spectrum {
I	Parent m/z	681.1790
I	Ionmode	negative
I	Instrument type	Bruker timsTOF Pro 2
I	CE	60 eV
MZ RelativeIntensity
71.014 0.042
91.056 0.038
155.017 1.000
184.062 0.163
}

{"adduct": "[2M-H]-", "formula": "C15H19NO6S", "groups": "carboxylic acid; amide; sulfone; benzene ring; morpholine", "smiles": "Cc1ccc(S(=O)(=O)CCC(=O)N2CCOCC2C(=O)O)cc1"}
